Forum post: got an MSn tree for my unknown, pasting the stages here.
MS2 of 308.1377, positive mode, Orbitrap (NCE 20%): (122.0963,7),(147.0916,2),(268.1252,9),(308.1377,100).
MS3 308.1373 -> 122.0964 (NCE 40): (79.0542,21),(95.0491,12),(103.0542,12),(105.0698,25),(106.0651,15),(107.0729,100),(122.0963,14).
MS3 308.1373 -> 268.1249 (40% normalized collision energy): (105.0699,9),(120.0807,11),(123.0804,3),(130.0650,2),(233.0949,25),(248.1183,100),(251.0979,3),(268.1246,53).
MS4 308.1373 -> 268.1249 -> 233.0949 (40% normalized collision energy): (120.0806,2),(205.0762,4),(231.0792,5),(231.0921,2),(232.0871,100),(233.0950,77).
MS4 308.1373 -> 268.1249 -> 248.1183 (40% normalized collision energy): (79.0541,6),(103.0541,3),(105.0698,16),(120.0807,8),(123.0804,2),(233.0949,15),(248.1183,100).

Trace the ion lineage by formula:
C16H17F3N3+ -(C8H5F3N2)-> C8H12N+
C16H17F3N3+ -(F2H2)-> C16H15FN3+ -(CH4F)-> C15H11N3+
C16H17F3N3+ -(F2H2)-> C16H15FN3+ -(FH)-> C16H14N3+
Anyone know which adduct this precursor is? [M+H]+. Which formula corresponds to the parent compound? C16H16F3N3. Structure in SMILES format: Cc1cc(C)cc(NC(N)=Nc2ccccc2C(F)(F)F)c1. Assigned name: 1A-116.
